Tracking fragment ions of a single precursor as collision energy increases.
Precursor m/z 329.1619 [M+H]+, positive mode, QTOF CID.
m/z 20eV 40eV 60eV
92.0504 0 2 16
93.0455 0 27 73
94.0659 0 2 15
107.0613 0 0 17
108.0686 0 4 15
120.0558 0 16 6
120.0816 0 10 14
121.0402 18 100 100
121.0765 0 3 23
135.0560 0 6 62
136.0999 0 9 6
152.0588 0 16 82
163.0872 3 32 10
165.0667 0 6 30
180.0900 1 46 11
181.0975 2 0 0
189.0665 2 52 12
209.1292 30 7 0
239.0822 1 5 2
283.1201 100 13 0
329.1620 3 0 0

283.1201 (C15H15N4O2+) rules the low-energy spectrum, and 121.0402 (C6H5N2O+) rules the high-energy one.
Main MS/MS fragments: 283.1201 C15H15N4O2+; 209.1292 C11H17N2O2+; 189.0665 C10H9N2O2+; 180.0900 C9H12N2O2+; 163.0872 C9H11N2O+; 121.0402 C6H5N2O+; 120.0816 C8H10N+; 120.0558 C6H6N3+
Formula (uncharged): C17H20N4O3
Which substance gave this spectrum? ethyl 4-(ethylamino)-3-[2-(pyrimidin-5-yl)acetamido]benzoate
Report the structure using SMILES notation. CCNc1ccc(C(=O)OCC)cc1NC(=O)Cc1cncnc1
